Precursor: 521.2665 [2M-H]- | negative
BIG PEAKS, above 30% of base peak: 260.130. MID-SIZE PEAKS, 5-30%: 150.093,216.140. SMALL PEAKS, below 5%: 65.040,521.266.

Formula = C15H19NO3
Smiles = C1(NC(=O)C2C3C4CCC(C4)C23)CC2(C(=O)O)CC12
Instrument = Bruker timsTOF Pro 2
Collision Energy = stepped 20/40/60 eV
Ccs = 236.5
